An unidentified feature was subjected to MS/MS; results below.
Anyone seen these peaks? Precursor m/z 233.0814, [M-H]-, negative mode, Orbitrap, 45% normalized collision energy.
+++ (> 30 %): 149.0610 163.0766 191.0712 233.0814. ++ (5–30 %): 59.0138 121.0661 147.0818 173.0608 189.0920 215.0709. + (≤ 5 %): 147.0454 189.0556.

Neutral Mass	234.0892
Precursor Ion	C13H13O4-
Fragments	215.0709 C13H11O3-; 191.0712 C11H11O3-; 189.0920 C12H13O2-; 173.0608 C11H9O2-; 163.0766 C10H11O2-; 149.0610 C9H9O2-; 147.0818 C10H11O-; 121.0661 C8H9O-
Neutral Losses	H2O (water) to 215.0709
Formula	C13H14O4
Rdbe	7
Class	Benzenoids / Tetralins
Np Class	Polyketides; Naphthalenes; Naphthalenones
Groups	ketone; phenol; alcohol; benzene ring
Smiles	CC(=O)c1c(O)cc2c(c1C)C(=O)CC(O)C2
Name	GTRI-02
